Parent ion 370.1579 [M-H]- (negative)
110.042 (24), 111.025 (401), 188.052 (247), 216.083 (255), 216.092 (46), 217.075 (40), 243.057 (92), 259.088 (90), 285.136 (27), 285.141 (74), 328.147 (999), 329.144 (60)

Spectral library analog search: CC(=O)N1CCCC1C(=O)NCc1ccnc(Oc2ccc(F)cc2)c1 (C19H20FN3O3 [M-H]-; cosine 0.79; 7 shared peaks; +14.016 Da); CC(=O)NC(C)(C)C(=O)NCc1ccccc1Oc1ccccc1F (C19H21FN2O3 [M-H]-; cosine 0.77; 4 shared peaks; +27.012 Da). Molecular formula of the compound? C20H22FN3O3. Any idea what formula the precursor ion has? C20H21FN3O3-. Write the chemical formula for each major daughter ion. 328.147 C18H19FN3O2-; 285.141 C17H18FN2O-; 188.052 C11H7FNO-; 111.025 C6H4FO-. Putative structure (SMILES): CC(=O)N1CCCC(C(=O)NCc2ccc(Oc3cccc(F)c3)nc2)C1. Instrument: Bruker timsTOF Pro 2. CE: 40 eV. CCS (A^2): 197.0.
